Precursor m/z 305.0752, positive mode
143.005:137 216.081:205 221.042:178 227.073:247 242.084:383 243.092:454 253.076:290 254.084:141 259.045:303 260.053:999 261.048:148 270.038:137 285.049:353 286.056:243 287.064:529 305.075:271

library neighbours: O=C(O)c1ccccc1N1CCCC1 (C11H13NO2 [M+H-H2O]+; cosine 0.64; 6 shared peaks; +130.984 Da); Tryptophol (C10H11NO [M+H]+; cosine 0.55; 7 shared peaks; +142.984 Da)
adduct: [M+H]+
formula: C18H12N2OS
fragments: 287.064 C18H11N2S+; 286.056 C18H10N2S+; 261.048 C16H9N2S+; 260.053 C17H10NS+; 259.045 C17H9NS+
groups: nitrile, benzene ring, pyridine, thiophene
smiles: N#Cc1c(-c2cccs2)c2c([nH]c1=O)-c1ccccc1CC2
instrument: Orbitrap ID-X
collision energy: NCE 60%
